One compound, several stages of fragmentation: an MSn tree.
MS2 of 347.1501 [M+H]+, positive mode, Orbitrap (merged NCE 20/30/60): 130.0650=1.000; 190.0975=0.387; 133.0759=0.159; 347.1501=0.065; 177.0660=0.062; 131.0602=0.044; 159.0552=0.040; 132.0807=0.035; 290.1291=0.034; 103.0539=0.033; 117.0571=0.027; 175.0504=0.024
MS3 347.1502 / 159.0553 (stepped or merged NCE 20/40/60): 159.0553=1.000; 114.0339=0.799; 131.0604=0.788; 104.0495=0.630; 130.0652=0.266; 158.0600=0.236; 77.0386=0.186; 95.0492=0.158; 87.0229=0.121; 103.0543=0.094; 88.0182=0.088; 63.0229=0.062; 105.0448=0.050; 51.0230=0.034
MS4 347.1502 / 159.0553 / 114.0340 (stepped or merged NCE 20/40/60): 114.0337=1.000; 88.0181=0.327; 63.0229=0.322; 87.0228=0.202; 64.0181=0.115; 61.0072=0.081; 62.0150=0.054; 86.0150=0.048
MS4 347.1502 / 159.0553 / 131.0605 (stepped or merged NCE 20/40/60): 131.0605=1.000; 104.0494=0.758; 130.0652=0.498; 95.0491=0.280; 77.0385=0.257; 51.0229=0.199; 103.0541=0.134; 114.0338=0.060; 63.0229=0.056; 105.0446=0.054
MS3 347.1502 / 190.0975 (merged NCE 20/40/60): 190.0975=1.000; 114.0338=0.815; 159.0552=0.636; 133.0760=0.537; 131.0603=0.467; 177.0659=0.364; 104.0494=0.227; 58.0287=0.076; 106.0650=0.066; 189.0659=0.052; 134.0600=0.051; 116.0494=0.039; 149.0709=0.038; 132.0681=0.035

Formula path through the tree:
C20H19N4O2+, minus C11H12N2O gives C9H7N2O+, minus CH3NO gives C8H4N+
C20H19N4O2+, minus C11H12N2O gives C9H7N2O+, minus CO gives C8H7N2+
C20H19N4O2+, minus C10H7NO gives C10H12N3O+
formula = C20H18N4O2
smiles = CNC(=O)c1cc2cc(NC(=O)Cc3c[nH]c4ccccc34)ccc2[nH]1
